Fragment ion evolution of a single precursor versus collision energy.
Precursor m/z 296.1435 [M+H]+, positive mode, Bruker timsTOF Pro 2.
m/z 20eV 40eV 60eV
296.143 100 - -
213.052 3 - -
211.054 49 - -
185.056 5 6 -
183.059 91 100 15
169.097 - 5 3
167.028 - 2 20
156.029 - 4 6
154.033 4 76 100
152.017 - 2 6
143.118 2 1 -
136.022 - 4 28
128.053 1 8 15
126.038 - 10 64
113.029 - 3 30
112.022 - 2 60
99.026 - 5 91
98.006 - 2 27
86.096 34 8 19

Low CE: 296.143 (C14H22N3O2S+) most intense. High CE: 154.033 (C7H8NOS+) most intense.
Fragmentation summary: 211.054 C9H11N2O2S+; 183.059 C8H11N2OS+; 167.028 C7H7N2OS+; 154.033 C7H8NOS+; 136.022 C7H6NS+; 128.053 C6H10NS+; 126.038 C6H8NS+; 113.029 C5H7NS+. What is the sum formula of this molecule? C14H21N3O2S. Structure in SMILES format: CC(C)c1ncsc1C(=O)NCC(=O)N1CCCCC1.
